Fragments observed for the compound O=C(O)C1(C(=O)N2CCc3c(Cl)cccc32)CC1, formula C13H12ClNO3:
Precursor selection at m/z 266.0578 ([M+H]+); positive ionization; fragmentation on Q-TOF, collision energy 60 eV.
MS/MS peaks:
|Peak m/z|RelativeIntensity|
|:-:|:-:|
|89.038|169|
|91.055|481|
|95.013|386|
|116.050|198|
|117.058|999|
|118.065|528|
|119.074|296|
|126.034|333|
|127.042|416|
|154.042|383|
|162.011|551|
|212.072|252|
